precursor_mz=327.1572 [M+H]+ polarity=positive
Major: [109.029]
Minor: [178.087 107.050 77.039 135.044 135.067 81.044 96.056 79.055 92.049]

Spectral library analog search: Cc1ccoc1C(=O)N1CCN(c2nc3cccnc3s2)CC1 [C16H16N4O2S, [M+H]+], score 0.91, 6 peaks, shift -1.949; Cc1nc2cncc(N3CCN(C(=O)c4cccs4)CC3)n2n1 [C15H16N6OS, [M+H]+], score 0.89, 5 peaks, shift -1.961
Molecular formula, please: C16H18N6O2
Which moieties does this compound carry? amide; piperazine; furan
Resolved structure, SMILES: Cc1nc2cncc(N3CCN(C(=O)c4ccoc4C)CC3)n2n1
Instrument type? Bruker timsTOF Pro 2
CE: 60 eV
CCS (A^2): 178.9
